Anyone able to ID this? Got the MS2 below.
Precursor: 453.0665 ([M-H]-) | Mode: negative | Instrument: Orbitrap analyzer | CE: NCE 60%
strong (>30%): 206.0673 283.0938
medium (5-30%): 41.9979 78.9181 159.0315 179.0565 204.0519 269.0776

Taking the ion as [M-H]-, the neutral mass is 453.0665 + 1.0073 = 454.0738 Da.
Allowing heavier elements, C20H19BrN6O2 fits at -3.3 ppm (RDBE 14).
Breaking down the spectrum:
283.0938 C13H11N6O2-, loss of C7H7Br
269.0776 C12H9N6O2-, loss of C8H9Br
206.0673 C8H8N5O2-, loss of C12H10BrN
204.0519 C8H6N5O2-, loss of C12H12BrN
179.0565 C7H7N4O2-, loss of C13H11BrN2
78.9181 Br-, loss of C20H18N6O2; bromide
41.9979 CNO-, loss of C19H18BrN5O; cyanate
Structural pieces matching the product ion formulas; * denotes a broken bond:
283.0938 *n1c(NCc2cccnc2)nc2c1c(=O)n(C)c(=O)n2C
179.0565 *c1nc2c(c(=O)n(C)c(=O)n2C)n1*
Structure: n1cccc(CNc2nc3c(c(=O)n(C)c(=O)n3C)n2Cc2cccc(Br)c2)c1 (C20H19BrN6O2).
Exact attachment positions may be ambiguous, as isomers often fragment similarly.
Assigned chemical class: Imidazopyrimidines / Purines and purine derivatives
